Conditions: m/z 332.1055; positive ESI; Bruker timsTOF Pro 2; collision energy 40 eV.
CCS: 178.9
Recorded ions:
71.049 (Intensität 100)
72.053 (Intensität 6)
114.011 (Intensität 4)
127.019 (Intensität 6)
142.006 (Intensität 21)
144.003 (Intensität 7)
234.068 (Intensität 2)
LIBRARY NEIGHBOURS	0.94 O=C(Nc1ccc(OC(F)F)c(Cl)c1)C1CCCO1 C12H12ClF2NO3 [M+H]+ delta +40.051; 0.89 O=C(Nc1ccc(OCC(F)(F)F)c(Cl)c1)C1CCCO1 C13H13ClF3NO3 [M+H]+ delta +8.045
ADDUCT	[M+H]+
FORMULA	C18H18ClNO3
NAME	N-[5-chloro-2-(3-methylphenoxy)phenyl]oxolane-2-carboxamide
SMILES	Cc1cccc(Oc2ccc(Cl)cc2NC(=O)C2CCCO2)c1
